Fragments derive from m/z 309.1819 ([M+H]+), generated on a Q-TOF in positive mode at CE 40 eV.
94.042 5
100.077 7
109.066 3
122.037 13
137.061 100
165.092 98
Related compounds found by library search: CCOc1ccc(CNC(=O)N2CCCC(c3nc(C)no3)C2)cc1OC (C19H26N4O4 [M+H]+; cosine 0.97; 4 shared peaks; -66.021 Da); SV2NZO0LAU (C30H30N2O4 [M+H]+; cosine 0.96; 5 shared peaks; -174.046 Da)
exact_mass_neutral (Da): 308.1736
Formulas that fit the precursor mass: C16H24N2O4 (+3.3 ppm), C14H26F2N2OS (+4.0 ppm), C11H25ClN6O2 (+6.1 ppm); 23 CHNOPSFCl formulas within 10 ppm
What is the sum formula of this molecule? C16H24N2O4
Annotated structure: CCOc1cc(CNC(=O)C2NCCOC2C)ccc1OC
